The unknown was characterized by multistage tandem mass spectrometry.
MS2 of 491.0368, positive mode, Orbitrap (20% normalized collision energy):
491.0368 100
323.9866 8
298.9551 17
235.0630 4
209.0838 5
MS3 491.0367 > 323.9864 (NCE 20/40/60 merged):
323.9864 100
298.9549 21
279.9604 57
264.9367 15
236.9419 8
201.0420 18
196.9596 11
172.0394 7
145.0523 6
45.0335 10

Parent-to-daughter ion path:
C22H21BrClN2O4+ -(C9H10ClN)-> C13H11BrNO4+
Selected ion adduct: [M+H]+. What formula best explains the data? C22H20BrClN2O4. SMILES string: COc1cc(Br)cc2cc(C(=O)N3CCN(c4ccc(C)c(Cl)c4)CC3)c(=O)oc12.
